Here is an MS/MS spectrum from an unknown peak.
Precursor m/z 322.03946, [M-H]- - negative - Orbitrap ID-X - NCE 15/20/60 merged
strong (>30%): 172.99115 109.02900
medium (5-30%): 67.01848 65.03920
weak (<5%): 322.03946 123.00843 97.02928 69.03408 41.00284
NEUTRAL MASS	323.0464
PRECURSOR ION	C14H12NO6S-
FRAGMENTS	172.99115 C6H5O4S-; 109.02900 C6H5O2-; 65.03920 C5H5-
FORMULA	C14H13NO6S
RDBE	9
CLASS	Benzenoids > Benzene and substituted derivatives > Benzenesulfonamides
GROUPS	phenol; sulfonamide; benzene ring
NAME	PS10
SMILES	O=S(=O)(c1ccc(O)cc1O)N1Cc2cc(O)cc(O)c2C1
